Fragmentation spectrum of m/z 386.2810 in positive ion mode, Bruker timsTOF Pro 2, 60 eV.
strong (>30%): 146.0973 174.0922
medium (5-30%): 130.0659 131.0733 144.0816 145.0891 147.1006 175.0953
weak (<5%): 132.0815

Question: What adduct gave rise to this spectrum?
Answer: [M+H]+
Question: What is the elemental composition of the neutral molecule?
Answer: C23H35N3O2
Question: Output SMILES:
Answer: CN1C(=O)CCc2cc(CN3CCC(CCCN4CCOCC4)CC3)ccc21
